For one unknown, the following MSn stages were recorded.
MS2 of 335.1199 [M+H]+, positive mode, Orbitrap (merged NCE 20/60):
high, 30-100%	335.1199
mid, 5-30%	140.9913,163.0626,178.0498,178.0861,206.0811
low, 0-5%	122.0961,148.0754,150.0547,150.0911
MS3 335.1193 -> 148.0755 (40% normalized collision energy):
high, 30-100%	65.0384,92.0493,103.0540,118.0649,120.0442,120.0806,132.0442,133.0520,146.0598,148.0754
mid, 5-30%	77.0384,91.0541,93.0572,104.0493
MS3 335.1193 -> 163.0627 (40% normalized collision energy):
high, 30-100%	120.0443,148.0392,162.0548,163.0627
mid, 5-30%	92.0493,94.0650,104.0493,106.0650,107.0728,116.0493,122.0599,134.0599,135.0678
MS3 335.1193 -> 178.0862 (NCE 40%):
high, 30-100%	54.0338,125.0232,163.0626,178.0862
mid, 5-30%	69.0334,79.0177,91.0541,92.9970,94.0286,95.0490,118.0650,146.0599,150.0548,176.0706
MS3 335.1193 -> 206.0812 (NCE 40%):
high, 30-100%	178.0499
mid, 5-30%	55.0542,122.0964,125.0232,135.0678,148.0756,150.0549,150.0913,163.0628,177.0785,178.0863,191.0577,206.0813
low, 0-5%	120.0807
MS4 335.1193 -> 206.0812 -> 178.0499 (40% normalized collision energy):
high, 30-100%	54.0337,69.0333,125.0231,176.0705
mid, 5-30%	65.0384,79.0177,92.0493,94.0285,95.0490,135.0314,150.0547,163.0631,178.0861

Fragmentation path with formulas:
C17H17F2N2O3+ -(C8H7F2NO2)-> C9H10NO+
C17H17F2N2O3+ -(C8H8F2NO)-> C9H9NO2+
C17H17F2N2O3+ -(C7H5F2NO)-> C10H12NO2+
C17H17F2N2O3+ -(C6H5F2N)-> C11H12NO3+ -(C2H4)-> C9H8NO3+
Molecular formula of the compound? C17H16F2N2O3. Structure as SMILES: c1(F)cc(F)cc(NC(=O)c2c(OC)cc(=O)n3c2CCCC3)c1.
